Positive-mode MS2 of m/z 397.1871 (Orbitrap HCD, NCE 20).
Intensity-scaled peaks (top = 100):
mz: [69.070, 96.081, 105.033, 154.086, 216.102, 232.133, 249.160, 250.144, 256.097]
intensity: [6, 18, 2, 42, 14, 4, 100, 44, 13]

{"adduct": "[M+H]+", "formula": "C21H24N4O4", "smiles": "COc1ccc(OC)c(NC(=O)CCCCCn2nnc3ccccc3c2=O)c1"}
